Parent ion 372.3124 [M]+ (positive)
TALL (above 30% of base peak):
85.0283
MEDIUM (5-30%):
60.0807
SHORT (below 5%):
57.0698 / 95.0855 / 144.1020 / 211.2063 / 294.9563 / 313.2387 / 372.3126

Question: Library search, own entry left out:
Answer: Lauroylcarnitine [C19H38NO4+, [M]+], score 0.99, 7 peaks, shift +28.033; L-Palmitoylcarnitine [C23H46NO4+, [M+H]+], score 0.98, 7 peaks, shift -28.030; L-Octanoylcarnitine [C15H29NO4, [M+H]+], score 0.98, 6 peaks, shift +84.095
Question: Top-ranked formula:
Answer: C21H42NO4+
Question: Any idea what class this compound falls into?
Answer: Organonitrogen compounds / Quaternary ammonium salts
Question: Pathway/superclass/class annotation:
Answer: Fatty acids; Fatty esters; Fatty acyl carnitines
Question: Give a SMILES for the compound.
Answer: CCCCCCCCCCCCCC(=O)OC(CC(=O)O)C[N+](C)(C)C
Question: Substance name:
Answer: Tetradecanoylcarnitine
Question: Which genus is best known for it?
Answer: Homo
Question: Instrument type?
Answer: Orbitrap ID-X
Question: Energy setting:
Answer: NCE 30
